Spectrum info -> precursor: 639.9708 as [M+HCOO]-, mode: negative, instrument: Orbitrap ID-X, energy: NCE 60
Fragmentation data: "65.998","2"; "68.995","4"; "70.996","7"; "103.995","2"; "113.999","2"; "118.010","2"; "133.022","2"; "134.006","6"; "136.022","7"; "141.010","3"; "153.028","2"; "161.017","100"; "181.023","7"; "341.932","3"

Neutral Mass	594.9726
Formula	C20H14Cl3F6N3O3S
Precursor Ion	C21H15Cl3F6N3O5S-
Groups	amide, benzene ring, thiophene, trifluoromethyl, aryl chloride
Smiles	FC(F)(F)C1(c2cc(Cl)c(Cl)c(Cl)c2)CC(c2cc(C)c(C(=O)NCC(=O)NCC(F)(F)F)s2)=NO1
Name	Lotilaner
